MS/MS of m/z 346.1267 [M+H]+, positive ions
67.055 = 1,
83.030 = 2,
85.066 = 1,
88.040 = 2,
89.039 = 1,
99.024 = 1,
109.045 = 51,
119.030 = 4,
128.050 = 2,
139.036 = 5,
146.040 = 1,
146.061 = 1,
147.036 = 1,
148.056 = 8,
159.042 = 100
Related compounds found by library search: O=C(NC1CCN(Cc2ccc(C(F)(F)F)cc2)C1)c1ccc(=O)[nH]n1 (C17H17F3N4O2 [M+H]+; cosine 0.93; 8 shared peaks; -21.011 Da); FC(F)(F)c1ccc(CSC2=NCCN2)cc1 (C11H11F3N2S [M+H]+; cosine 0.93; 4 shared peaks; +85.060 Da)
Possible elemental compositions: C10H22F2N5O2PS (-1.6 ppm), C16H18F3NO4 (+1.8 ppm), C10H20FN3O9 (+3.1 ppm), C15H16FN7S (+6.5 ppm), C19H15N5O2 (-9.1 ppm); 68 CHNOPSFCl formulas within 10 ppm
Write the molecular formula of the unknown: C16H18F3NO4
Which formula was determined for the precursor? C16H19F3NO4+
Q: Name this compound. 2-[N-(oxan-4-yl)-2-[2-(trifluoromethyl)phenyl]acetamido]acetic acid
Elucidated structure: C1CC(N(CC(=O)O)C(=O)Cc2ccccc2C(F)(F)F)CCO1
Instrument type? Bruker timsTOF Pro 2
Which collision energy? 60 eV
CCS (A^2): 171.2
